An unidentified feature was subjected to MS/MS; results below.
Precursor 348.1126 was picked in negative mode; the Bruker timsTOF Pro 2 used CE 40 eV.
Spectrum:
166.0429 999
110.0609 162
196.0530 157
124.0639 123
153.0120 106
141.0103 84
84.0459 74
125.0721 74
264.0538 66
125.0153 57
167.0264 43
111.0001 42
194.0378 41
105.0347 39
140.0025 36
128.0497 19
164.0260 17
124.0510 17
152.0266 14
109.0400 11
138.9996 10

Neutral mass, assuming [M-H]-: 348.1126 + 1.0073 = 349.1199 Da.
Within 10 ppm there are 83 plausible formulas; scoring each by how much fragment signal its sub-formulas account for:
C10H20ClN9OS -0.4 ppm, 100%
C17H20ClN3O3 +1.6 ppm, 100%
C16H20N3O4P +2.1 ppm, 100%
C15H16FN5O4 +3.6 ppm, 100%
Spectrum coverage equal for C17H20ClN3O3 and C16H20N3O4P. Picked C17H20ClN3O3, +1.6 ppm, RDBE 9.
Proposed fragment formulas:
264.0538 C12H11ClN3O2-, loss of C5H8O
196.0530 C10H11ClNO-, loss of C7H8N2O2
166.0429 C9H9ClN-, loss of C8H10N2O3
153.0120 C8H6ClO-, loss of C9H13N3O2
125.0721 C6H9N2O-, loss of C11H10ClNO2
110.0609 C6H8NO-, loss of C11H11ClN2O2
84.0459 C4H6NO-, loss of C13H13ClN2O2
In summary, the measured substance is CC(C)c1cc(NC(=O)N2CCOC(c3cccc(Cl)c3)C2)no1, of composition C17H20ClN3O3.
